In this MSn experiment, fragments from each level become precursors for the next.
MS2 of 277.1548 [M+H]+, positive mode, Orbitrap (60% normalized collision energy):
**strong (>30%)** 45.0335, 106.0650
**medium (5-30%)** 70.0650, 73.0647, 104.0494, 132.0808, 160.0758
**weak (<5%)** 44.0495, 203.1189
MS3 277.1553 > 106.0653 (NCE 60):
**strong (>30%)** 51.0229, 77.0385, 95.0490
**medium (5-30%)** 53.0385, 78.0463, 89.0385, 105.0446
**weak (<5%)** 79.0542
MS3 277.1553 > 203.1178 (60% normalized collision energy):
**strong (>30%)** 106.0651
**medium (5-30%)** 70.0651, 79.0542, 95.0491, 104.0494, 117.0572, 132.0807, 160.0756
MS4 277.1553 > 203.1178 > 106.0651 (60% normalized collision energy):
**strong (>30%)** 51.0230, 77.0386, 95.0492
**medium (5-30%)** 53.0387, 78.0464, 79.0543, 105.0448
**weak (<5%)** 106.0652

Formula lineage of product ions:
C15H21N2O3+ -(C8H13NO3)-> C7H8N+
C15H21N2O3+ -(C3H6O2)-> C12H15N2O+ -(C5H7NO)-> C7H8N+
Elemental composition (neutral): C15H20N2O3
Structural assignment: CCOC(C)C(=O)NC1CCN(c2ccccc2)C1=O
